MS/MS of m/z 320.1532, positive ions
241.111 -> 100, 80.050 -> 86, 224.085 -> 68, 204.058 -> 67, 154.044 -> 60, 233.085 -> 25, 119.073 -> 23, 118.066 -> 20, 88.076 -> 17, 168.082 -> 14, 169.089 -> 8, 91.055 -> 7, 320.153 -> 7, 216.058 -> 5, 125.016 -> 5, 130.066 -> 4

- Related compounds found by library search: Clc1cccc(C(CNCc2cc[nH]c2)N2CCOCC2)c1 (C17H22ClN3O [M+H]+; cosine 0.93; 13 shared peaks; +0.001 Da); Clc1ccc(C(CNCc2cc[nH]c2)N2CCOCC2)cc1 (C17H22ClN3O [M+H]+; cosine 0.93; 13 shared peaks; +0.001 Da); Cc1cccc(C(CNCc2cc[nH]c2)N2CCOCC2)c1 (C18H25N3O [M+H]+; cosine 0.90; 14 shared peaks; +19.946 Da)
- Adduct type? [M+H]+
- Formulas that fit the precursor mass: C17H22ClN3O (+2.5 ppm), C16H27Cl2NO (-3.3 ppm), C15H26FNOS2 (+6.1 ppm), C12H22ClF4N3 (+6.5 ppm), C12H24F3NO3S (+9.5 ppm); 33 CHNOPSFCl formulas within 10 ppm
- Composition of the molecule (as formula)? C17H22ClN3O
- Which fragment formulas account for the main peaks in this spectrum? 241.111 C12H18ClN2O+; 233.085 C13H14ClN2+; 224.085 C12H15ClNO+; 204.058 C12H11ClN+; 154.044 C8H9ClN+; 119.073 C8H9N+; 118.066 C8H8N+; 80.050 C5H6N+
- Resolved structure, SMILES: Clc1ccccc1C(CNCc1cc[nH]c1)N1CCOCC1
- MS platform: Bruker timsTOF Pro 2
- Energy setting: stepped 20/40/60 eV
- Collision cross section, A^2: 169.1
